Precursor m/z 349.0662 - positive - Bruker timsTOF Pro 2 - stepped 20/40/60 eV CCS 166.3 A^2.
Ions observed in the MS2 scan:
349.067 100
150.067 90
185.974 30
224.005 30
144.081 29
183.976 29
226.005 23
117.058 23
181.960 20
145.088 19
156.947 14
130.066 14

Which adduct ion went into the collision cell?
[M+H]+
Monoisotopic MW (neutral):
348.0586
Composition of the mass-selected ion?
C15H18BrN4O+
What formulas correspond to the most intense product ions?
183.976 C7H7BrN+; 181.960 C7H5BrN+; 150.067 C7H8N3O+; 145.088 C10H11N+; 144.081 C10H10N+; 130.066 C9H8N+; 117.058 C8H7N+
Suggest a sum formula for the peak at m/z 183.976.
C7H7BrN+
To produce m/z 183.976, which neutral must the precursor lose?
C8H11N3O
What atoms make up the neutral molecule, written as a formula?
C15H17BrN4O
What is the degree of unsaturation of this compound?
9
Q: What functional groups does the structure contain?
aniline nitrogen; benzene ring; pyrrolidine; aryl bromide
Structure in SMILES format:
c1(=O)c(NC2CCN(c3ccccc3Br)C2)nccn1C
